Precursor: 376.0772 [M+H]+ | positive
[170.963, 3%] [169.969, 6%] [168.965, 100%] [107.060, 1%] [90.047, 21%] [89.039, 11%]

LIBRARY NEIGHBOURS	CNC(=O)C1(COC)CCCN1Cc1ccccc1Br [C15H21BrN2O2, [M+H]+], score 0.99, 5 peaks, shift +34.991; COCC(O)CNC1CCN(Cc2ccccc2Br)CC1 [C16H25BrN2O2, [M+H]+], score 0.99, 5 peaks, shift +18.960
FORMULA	C16H18BrN5O
PRECURSOR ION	C16H19BrN5O+
SMILES	c1ncc(C(N)=O)nc1N1CCN(Cc2ccc(Br)cc2)CC1
INSTRUMENT	Bruker timsTOF Pro 2
COLLISION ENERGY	60 eV
CCS	179.4
